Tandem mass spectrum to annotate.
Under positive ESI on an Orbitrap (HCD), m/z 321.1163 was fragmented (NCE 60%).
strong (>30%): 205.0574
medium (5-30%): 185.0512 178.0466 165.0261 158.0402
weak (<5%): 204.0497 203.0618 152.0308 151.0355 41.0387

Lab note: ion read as [M+H]+, so M = 321.1163 - 1.0073 = 320.1090 Da.
Note: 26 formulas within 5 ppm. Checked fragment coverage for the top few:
C10H20N6O2S2 +0.3 ppm, 89%
C9H22ClFN4O3S +1.6 ppm, 87%
C15H14F2N4O2 +1.7 ppm, 100%
Annotation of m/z 203.0618 as C11H8FN2O+ requires C15H14F2N4O2; C10H20N6O2S2 cannot supply it.
The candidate C15H14F2N4O2 wins on explained fragment intensity; error +1.7 ppm, RDBE 10.
Subformula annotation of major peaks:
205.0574 C11H7F2N2+, loss of C4H8N2O2
185.0512 C11H6FN2+, loss of C4H9FN2O2
178.0466 C10H6F2N+, loss of C5H9N3O2
165.0261 C8H3F2N2+, loss of C7H12N2O2
We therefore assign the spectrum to Fc1cc(C#N)cc(F)c1N1CC(OC)CC1c1nnc(C)o1, a compound of formula C15H14F2N4O2.
